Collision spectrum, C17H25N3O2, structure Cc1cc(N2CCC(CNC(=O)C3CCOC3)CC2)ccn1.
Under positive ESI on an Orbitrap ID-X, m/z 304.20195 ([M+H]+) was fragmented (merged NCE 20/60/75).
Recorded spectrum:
# +++, 30-100%
304.20213
# ++, 5-30%
93.05690	94.06477	121.07560	122.08346	147.09134	175.12285	189.13831	206.16507
# +, 0-5%
108.06780	109.07564	133.07559	134.08355	135.09137	161.10687
